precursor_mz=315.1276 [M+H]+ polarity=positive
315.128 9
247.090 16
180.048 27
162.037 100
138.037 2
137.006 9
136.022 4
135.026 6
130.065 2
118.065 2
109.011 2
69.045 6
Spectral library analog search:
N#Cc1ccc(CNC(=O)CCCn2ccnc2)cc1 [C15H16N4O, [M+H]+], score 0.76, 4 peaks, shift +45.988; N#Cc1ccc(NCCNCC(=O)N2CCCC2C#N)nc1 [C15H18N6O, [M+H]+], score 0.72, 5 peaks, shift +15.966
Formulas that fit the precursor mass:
C8H20ClFN8S (-0.3 ppm), C16H18N4OS (+0.6 ppm), C14H25Cl2FO2 (-3.9 ppm); 22 CHNOPSFCl formulas within 5 ppm
Q: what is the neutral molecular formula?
C16H18N4OS
Give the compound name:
EiM08-39310
Structure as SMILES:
O=C(CC(c1ccsc1)n1cccc1)NCCn1ccnc1
Instrument:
Orbitrap ID-X
CE:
merged NCE 20/30/60
